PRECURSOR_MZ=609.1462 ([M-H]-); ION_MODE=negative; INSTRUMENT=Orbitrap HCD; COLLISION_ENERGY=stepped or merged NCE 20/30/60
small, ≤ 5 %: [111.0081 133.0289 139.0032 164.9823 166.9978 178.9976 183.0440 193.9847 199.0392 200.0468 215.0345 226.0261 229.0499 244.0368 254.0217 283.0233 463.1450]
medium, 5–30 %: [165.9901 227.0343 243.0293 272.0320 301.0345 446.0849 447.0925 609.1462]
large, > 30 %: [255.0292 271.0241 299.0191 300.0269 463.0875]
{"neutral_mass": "610.1534", "precursor_ion": "C27H29O16-", "fragments": "463.0875 C21H19O12-; 271.0241 C14H7O6-; 255.0292 C14H7O5-", "formula": "C27H30O16", "rdbe": "13", "class": "Flavonoids", "smiles": "CC1OC(Oc2cc(O)c3c(=O)c(OC4OC(CO)C(O)C(O)C4O)c(-c4ccc(O)cc4)oc3c2O)C(O)C(O)C1O", "name": "Sinocrassoside C1", "reported_from": "Sinocrassula indica, Sedum sarmentosum"}
